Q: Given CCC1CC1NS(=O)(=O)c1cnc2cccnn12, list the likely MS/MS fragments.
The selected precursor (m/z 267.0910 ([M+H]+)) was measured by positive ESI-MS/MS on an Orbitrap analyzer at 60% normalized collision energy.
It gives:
+++ [>30%]: 120.0553 [C6H6N3+]	119.0475 [C6H5N3+] | ++ [5-30%]: 93.0444	97.0393	42.0337 [C2H4N+]	79.0288	56.0492 [C3H6N+]	67.0539 [C5H7+]
